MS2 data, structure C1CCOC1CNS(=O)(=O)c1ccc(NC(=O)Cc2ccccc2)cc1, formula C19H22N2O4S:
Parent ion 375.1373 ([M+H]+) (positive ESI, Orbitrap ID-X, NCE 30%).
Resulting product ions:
	56.0494 | 12 C3H6N+
	67.0541 | 9 C5H7+
	84.0806 | 100 C5H10N+
	108.0443 | 18
	156.0112 | 15 C6H6NO2S+
	210.0912 | 37 C14H12NO+
	212.1068 | 14 C14H14NO+
	274.0531 | 32 C14H12NO3S+
